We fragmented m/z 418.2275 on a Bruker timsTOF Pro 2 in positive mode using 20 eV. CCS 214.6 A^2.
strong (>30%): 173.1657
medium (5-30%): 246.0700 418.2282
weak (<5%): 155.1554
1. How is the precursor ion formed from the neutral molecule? [M+H]+
2. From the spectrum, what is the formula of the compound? C21H31N5O2S
3. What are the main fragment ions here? 246.0700 C12H12N3OS+, 173.1657 C9H21N2O+, 155.1554 C9H19N2+
4. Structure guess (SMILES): CC1CN(CC(C)(C)O)CCN1C(=O)Nc1nnc(C(C)(C)c2ccccc2)s1
